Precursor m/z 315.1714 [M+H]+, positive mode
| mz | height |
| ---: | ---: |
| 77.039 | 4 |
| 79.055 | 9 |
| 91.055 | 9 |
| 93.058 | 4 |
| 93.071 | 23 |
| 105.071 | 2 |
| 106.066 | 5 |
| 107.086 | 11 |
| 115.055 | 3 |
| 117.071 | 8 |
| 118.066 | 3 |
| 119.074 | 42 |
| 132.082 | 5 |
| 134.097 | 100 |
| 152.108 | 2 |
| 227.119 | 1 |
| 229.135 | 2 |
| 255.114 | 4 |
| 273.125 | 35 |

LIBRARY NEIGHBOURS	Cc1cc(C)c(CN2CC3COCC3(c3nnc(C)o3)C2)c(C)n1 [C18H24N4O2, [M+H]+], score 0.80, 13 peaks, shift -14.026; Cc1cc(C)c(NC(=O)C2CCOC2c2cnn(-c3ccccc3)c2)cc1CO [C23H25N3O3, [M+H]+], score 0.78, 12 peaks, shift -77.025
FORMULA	C18H22N2O3
NEUTRAL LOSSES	C3H6 (propene) to 273.125
RDBE	9
SMILES	CC(C)OC(=O)c1ccn(Cc2cccc(C(C)C)n2)c(=O)c1
INSTRUMENT	Bruker timsTOF Pro 2
COLLISION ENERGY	40 eV
CCS	179.2
